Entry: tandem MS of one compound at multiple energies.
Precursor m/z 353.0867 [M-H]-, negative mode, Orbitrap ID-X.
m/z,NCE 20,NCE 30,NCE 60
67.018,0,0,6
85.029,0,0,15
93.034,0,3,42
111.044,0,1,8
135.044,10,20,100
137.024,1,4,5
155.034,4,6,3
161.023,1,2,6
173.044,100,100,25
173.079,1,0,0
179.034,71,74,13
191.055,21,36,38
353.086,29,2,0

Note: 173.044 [C7H9O5-] is the top peak at low CE, replaced by 135.044 [C8H7O2-] once the energy is high.
Q: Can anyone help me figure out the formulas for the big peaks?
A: 191.055 C7H11O6-; 179.034 C9H7O4-; 173.044 C7H9O5-; 135.044 C8H7O2-; 93.034 C6H5O-; 85.029 C4H5O2-
Q: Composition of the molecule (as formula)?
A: C16H18O9
Q: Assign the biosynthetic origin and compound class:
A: Shikimates and Phenylpropanoids / Phenylpropanoids (C6-C3)
Q: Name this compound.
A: Cryptochlorogenic acid
Q: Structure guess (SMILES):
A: O=C(C=Cc1ccc(O)c(O)c1)OC1C(O)CC(O)(C(=O)O)CC1O
Q: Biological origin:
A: Prunus domestica, Morus alba, Cynara cardunculus and 23 more
